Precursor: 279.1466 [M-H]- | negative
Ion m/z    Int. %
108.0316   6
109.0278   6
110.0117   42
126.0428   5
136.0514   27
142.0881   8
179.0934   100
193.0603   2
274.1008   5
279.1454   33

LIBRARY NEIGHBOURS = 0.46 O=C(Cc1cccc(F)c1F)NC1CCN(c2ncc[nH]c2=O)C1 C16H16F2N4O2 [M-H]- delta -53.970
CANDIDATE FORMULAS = C13H20N4O3 (+1.2 ppm), C11H22F2N4S (+2.0 ppm), C13H28O2S2 (+2.9 ppm), C13H23ClF2N2 (+7.5 ppm); 12 CHNOPSFCl formulas within 10 ppm
FORMULA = C13H20N4O3
FRAGMENTS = 179.0934 C8H11N4O-, 142.0881 C7H12NO2-, 136.0514 C6H6N3O-, 109.0278 C6H5O2-, 108.0316 C5H4N2O-
SMILES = C(O)(C(=O)N1CCN(c2ccc(=O)[nH]n2)CC1)C(C)C
INSTRUMENT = Bruker timsTOF Pro 2
COLLISION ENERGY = 20 eV
CCS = 167.3
